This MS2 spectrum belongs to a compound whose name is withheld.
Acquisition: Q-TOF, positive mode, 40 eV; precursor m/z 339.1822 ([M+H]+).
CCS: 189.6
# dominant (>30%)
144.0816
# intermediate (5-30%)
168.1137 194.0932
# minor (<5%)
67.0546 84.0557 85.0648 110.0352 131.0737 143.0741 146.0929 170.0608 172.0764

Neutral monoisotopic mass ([M+H]+): 339.1822 - 1.0073 = 338.1749 Da
Of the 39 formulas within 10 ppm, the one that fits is C19H22N4O2 (+1.9 ppm, RDBE 11).
Interpretation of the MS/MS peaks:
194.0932 C9H12N3O2+, loss of C10H11N
168.1137 C8H14N3O+, loss of C11H9NO
144.0816 C10H10N+, loss of C9H13N3O2
85.0648 C5H9O+, loss of C14H14N4O
The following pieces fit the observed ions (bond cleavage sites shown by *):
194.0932 *C(=O)Nc1cnn(CC2CCCO2)c1
168.1137 *Nc1cnn(CC2CCCO2)c1
144.0816 *Cc1cn(C)c2ccccc12
85.0648 *CC1CCCO1
Identified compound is 2-(1-methyl-1H-indol-3-yl)-N-{1-[(oxolan-2-yl)methyl]-1H-pyrazol-4-yl}acetamide; C19H22N4O2; Cn1cc(CC(=O)Nc2cnn(CC3CCCO3)c2)c2ccccc21
